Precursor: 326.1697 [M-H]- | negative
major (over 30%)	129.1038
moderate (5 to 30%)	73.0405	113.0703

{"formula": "C16H23F2N3O2", "smiles": "CCC(NC(=O)NCC(=O)NC(C)(C)C)c1cc(F)ccc1F", "instrument": "Bruker timsTOF Pro 2", "collision_energy": "60 eV", "ccs": "177.8"}
